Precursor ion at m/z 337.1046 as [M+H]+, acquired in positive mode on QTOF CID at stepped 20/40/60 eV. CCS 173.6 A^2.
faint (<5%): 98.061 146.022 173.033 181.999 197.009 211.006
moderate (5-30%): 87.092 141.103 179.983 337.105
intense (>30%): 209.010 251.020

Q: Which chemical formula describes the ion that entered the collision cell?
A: C13H17ClF3N4O+
Q: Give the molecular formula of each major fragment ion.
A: 251.020 C9H7ClF3N2O+, 209.010 C7H5ClF3N2+, 197.009 C6H5ClF3N2+, 181.999 C6H4ClF3N+, 179.983 C6H2ClF3N+, 146.022 C6H3F3N+, 141.103 C7H13N2O+, 87.092 C4H11N2+
Q: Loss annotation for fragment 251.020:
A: C4H10N2
Q: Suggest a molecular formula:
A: C13H16ClF3N4O
Q: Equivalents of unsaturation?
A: 6
Q: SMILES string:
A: O=C(CCNc1ncc(C(F)(F)F)cc1Cl)N1CCNCC1
Q: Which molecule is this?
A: 3-{[3-chloro-5-(trifluoromethyl)pyridin-2-yl]amino}-1-(piperazin-1-yl)propan-1-one
